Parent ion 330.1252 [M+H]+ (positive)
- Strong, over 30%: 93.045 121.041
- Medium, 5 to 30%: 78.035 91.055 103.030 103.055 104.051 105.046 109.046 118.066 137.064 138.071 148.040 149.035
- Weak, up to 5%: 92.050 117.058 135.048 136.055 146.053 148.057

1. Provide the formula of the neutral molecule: C17H16FN3O3
2. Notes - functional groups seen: amide; benzene ring; pyridine; morpholine; aryl fluoride
3. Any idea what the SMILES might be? NC(=O)c1ncccc1C(=O)N1CCOC(c2ccccc2F)C1
4. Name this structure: 3-[2-(2-fluorophenyl)morpholine-4-carbonyl]pyridine-2-carboxamide
5. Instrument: Bruker timsTOF Pro 2
6. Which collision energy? 60 eV
7. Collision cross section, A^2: 171.9
